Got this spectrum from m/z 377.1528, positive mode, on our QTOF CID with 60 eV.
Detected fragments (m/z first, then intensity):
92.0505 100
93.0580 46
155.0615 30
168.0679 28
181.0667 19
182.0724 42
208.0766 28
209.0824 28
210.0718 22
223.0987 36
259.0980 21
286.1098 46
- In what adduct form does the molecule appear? [M+H]+
- If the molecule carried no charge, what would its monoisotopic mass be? 376.1448
- Precursor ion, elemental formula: C20H18FN6O+
- For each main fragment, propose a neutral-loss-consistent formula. 286.1098 C14H13FN5O+, 223.0987 C10H12FN4O+, 209.0824 C12H9N4+, 92.0505 C3H7FNO+
- Note: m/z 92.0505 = C3H7FNO+
- Product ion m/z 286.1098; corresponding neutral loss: C6H5N
- What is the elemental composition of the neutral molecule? C20H17FN6O
- Calculate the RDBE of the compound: 15
- Detected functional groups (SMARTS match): amide; pyridine; pyrazole
- What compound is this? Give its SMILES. O=C(NCCF)c1cc(-c2cccnc2)nc2c1cnn2Cc1cccnc1
